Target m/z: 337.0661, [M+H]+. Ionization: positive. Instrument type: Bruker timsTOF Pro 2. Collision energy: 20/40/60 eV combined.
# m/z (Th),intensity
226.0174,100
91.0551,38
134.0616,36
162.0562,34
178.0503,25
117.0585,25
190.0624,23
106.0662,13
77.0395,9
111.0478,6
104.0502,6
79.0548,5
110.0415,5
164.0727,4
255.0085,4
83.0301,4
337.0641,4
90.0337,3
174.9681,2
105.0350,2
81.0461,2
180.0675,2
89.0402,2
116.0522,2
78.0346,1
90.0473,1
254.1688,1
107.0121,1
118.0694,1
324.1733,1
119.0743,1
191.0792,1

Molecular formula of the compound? C15H13FN2O4S. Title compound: N-(2-fluorophenyl)-4-(2-oxo-1,3-oxazolidin-3-yl)benzene-1-sulfonamide. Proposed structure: O=C1OCCN1c1ccc(S(=O)(=O)Nc2ccccc2F)cc1.
